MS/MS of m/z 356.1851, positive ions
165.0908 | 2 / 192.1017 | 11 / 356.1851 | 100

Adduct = [M+H]+
Neutral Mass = 355.1784
Candidate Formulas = C11H23F2N7O4 (-0.4 ppm), C21H25NO4 (-1.5 ppm), C14H31ClN3O3P (-3.8 ppm), C15H30ClNO6 (+4.7 ppm); 23 CHNOPSFCl formulas within 5 ppm
Formula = C21H25NO4
Fragments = 192.1017 C11H14NO2+
Groups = methoxy; tertiary amine; benzene ring
Name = D-Tetrahydropalmatine
Smiles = COc1cc2c(cc1OC)C1Cc3ccc(OC)c(OC)c3CN1CC2
Main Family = Papaveraceae
Instrument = Orbitrap ID-X
Collision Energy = NCE 20%
